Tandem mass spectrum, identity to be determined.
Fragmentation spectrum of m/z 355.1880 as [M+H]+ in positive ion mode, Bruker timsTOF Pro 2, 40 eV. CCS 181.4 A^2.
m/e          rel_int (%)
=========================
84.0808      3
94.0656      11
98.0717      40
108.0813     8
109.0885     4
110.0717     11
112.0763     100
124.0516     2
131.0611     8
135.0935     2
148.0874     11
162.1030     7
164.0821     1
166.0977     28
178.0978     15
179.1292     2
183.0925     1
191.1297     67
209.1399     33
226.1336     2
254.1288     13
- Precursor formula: C18H23N6O2+
- Which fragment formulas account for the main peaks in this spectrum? 209.1399 C10H17N4O+, 191.1297 C10H15N4+, 166.0977 C8H12N3O+, 112.0763 C6H10NO+, 98.0717 C4H8N3+
- Identify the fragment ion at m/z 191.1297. C10H15N4+
- Proposed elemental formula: C18H22N6O2
- Present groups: alcohol, tertiary amine, benzene ring, piperidine
- Annotation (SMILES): Cn1cnnc1CC1(O)CCCN(Cc2nc(-c3ccccc3)no2)C1
- Annotated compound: 3-[(4-methyl-4H-1,2,4-triazol-3-yl)methyl]-1-[(3-phenyl-1,2,4-oxadiazol-5-yl)methyl]piperidin-3-ol
